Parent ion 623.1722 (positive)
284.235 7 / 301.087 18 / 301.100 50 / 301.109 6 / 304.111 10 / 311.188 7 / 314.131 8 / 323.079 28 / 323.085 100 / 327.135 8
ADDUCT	[2M+Na]+
FORMULA	C16H13FN2O3
INSTRUMENT	Bruker timsTOF Pro 2
COLLISION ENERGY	20/40 eV combined
CCS	239.5
